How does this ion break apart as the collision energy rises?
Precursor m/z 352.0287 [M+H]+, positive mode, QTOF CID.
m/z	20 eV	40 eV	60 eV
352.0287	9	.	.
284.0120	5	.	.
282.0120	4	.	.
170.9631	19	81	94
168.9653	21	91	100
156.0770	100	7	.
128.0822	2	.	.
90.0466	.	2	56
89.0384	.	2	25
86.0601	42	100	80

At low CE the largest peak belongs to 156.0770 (C6H10N3O2+); by high CE, 168.9653 (C7H6Br+) is largest.
{"fragments": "168.9653 C7H6Br+; 156.0770 C6H10N3O2+; 90.0466 C7H6+; 89.0384 C7H5+; 86.0601 C4H8NO+", "formula": "C14H14BrN3O3", "smiles": "O=C(Cc1ccccc1Br)N1CCOCC1c1ncon1", "name": "2-(2-bromophenyl)-1-[3-(1,2,4-oxadiazol-3-yl)morpholin-4-yl]ethan-1-one"}
